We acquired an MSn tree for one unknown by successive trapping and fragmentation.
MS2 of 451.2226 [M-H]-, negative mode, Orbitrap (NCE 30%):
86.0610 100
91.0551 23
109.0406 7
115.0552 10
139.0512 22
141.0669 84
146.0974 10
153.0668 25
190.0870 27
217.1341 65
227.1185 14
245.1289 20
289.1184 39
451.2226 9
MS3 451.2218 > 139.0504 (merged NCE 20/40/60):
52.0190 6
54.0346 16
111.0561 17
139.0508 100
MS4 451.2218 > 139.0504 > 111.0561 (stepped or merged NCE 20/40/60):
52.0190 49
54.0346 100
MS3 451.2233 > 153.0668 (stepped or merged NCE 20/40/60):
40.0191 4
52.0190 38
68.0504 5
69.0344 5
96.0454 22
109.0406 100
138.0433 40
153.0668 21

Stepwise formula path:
C26H31N2O5- -(C20H24O3)-> C6H7N2O2- -(CO)-> C5H7N2O-
C26H31N2O5- -(C19H22O3)-> C7H9N2O2-
Suggest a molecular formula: C26H32N2O5. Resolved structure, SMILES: CCOC(=O)C(CCc1ccccc1)NC(C)C(=O)N(CC(=O)O)C1Cc2ccccc2C1. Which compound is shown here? Delapril.
